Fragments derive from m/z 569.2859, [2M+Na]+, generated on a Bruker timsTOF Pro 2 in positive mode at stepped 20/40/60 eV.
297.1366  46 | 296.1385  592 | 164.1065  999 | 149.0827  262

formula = C15H19N3O2
precursor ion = C30H38N6NaO4+
fragments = 164.1065 C10H14NO+
smiles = o1nc(CN(C)c2ccccc2OCC)nc1C1CC1
